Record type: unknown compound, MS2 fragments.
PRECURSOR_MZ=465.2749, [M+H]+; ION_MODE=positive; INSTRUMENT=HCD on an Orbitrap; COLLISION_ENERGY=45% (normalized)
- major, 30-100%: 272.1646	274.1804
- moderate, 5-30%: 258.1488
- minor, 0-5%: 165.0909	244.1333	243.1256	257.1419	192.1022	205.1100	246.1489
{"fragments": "274.1804 C17H24NO2+, 272.1646 C17H22NO2+, 258.1488 C16H20NO2+, 244.1333 C15H18NO2+, 165.0909 C10H13O2+", "formula": "C28H36N2O4", "rdbe": "12", "np_class": "Alkaloids > Tyrosine alkaloids > Isoquinoline alkaloids", "smiles": "CCC1CN2CCc3cc(OC)c(OC)cc3C2CC1CC1=NCCc2cc(O)c(OC)cc21", "name": "Psychotrine", "main_genus": "Alangium"}
